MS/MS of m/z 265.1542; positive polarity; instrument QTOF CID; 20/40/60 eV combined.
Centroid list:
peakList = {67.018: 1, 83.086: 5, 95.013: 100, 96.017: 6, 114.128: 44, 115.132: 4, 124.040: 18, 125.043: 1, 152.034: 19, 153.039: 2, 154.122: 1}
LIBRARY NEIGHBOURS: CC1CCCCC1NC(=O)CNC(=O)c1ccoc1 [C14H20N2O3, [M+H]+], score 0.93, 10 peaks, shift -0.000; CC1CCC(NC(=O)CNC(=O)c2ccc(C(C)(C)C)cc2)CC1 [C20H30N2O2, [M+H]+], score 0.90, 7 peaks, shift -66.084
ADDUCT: [M+H]+
NEUTRAL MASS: 264.1474
FORMULA: C14H20N2O3
FRAGMENTS: 152.034 C7H6NO3+; 124.040 C6H6NO2+; 114.128 C7H16N+; 95.013 C5H3O2+; 83.086 C6H11+
SMILES: CN(C(=O)CNC(=O)c1ccoc1)C1CCCCC1
NAME: N-cyclohexyl-2-[(furan-3-yl)formamido]-N-methylacetamide
